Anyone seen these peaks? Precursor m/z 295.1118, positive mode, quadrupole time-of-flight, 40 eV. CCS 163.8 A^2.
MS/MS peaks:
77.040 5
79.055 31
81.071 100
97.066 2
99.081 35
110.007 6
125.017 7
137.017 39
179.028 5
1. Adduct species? [M+H]+
2. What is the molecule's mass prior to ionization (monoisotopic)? 294.1038
3. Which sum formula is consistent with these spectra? C14H18N2O3S
4. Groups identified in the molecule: thiophene
5. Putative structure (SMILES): CC(OCC1CCCCO1)c1nc(-c2ccsc2)no1
